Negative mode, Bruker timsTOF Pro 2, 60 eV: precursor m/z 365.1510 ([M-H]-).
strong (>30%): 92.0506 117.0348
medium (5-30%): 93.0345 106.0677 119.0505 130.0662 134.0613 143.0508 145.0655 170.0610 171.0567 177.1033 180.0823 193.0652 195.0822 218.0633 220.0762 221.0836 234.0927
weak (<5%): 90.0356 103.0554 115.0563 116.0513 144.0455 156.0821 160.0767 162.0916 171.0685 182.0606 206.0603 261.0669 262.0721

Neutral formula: C21H22N2O4. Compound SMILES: CCCN(C(=O)c1ccc(C(=O)O)c(C)n1)C(C)c1cc2ccccc2o1.
